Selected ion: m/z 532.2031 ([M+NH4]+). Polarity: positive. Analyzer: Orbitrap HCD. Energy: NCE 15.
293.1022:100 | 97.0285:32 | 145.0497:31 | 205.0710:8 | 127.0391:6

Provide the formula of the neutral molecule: C23H30O13. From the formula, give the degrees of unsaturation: 9. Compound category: Cinnamic acids and derivatives / Cinnamic acid esters. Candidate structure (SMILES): CC(=O)OCC1OC(OC2(CO)OC(CO)C(OC(=O)C=Cc3ccccc3)C2O)C(O)C(O)C1O.
